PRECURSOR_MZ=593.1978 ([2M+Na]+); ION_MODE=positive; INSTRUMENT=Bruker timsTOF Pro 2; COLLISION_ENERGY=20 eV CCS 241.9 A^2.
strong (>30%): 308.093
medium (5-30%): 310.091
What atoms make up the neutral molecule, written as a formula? C13H19NO4S. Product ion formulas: 308.093 C13H19NNaO4S+.
